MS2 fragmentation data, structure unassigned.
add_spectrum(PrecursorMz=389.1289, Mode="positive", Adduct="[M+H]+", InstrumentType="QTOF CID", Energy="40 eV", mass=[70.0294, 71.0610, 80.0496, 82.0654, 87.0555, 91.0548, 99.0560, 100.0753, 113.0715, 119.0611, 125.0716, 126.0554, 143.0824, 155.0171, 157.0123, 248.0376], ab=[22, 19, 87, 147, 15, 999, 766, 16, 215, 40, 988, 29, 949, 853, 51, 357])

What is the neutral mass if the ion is [M+H]+? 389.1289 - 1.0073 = 388.1216 Da.
Formula: C18H20N4O4S, +2.8 ppm, RDBE 11 (one of 149 candidates at 10 ppm).
Here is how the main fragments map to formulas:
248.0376 C12H10NO3S+, loss of C6H11N3O
155.0171 C7H7O2S+, loss of C11H14N4O2
125.0716 C6H9N2O+, loss of C12H12N2O3S
119.0611 C7H7N2+, loss of C11H14N2O4S
113.0715 C5H9N2O+, loss of C13H12N2O3S
99.0560 C4H7N2O+, loss of C14H14N2O3S
91.0548 C7H7+, loss of C11H14N4O4S
82.0654 C5H8N+, loss of C13H13N3O4S
80.0496 C5H6N+, loss of C13H15N3O4S
Annotation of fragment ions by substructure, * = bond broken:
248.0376 *C(=O)c1ccn(S(=O)(=O)c2ccc(C)cc2)c1
155.0171 *S(=O)(=O)c1ccc(C)cc1
125.0716 *CC(C*)N1CCNC1=O
99.0560 *C(*)N1CCNC1=O
Verdict: 1-{1-[1-(4-methylbenzenesulfonyl)-1H-pyrrole-3-carbonyl]azetidin-3-yl}imidazolidin-2-one, formula C18H20N4O4S, SMILES c1(S(=O)(=O)n2ccc(C(=O)N3CC(N4CCNC4=O)C3)c2)ccc(C)cc1.
